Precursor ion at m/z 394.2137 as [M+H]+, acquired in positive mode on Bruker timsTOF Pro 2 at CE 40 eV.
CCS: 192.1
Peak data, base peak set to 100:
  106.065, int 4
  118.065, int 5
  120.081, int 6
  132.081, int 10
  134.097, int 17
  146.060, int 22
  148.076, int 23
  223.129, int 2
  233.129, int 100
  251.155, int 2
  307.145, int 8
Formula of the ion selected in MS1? C23H28N3O3+. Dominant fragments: 233.129 C13H17N2O2+; 148.076 C9H10NO+; 146.060 C9H8NO+. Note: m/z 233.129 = C13H17N2O2+. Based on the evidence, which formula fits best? C23H27N3O3. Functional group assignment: amide, aniline nitrogen, benzene ring, morpholine. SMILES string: Cc1ccc(C(=O)N2CCOCC2)cc1NCC(=O)N1CCCc2ccccc21. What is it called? 2-{[2-methyl-5-(morpholine-4-carbonyl)phenyl]amino}-1-(1,2,3,4-tetrahydroquinolin-1-yl)ethan-1-one.
